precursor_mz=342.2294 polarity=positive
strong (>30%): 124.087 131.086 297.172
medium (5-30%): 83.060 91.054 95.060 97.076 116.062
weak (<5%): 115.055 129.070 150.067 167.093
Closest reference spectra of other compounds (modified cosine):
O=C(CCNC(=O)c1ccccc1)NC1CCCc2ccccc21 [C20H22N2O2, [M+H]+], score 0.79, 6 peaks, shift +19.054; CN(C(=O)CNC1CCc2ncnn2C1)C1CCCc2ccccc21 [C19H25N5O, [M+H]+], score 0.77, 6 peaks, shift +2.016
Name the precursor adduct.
[M+H]+
Which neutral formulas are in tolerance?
C11H29ClFN9 (+0.8 ppm), C19H27N5O (+1.7 ppm), C13H29F2N5O3 (-5.0 ppm), C16H33F2NO2S (+6.2 ppm), C12H32N5O4P (+8.6 ppm); 18 CHNOPSFCl formulas within 10 ppm
Which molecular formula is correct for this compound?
C19H27N5O
Formula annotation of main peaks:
297.172 C17H21N4O+; 131.086 C10H11+; 124.087 C6H10N3+
Parent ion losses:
C2H7N (dimethylamine or ethylamine) to 297.172
Groups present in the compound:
tertiary amine; urea; benzene ring; pyrazole
Give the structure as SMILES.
CN(C)C(CNC(=O)NCc1ccc2c(c1)CCC2)c1cnn(C)c1
MS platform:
Bruker timsTOF Pro 2
Collision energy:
stepped 20/40/60 eV
Collision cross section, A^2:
187.8
